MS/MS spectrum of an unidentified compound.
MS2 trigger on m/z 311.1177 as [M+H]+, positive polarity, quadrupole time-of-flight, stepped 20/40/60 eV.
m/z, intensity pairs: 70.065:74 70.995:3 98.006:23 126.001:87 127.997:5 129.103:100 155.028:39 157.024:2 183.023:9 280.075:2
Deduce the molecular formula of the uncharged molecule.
C13H18N4O3S
Can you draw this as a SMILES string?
CNC(=O)C1CCCN1C(=O)CNC(=O)c1cc(C)sn1
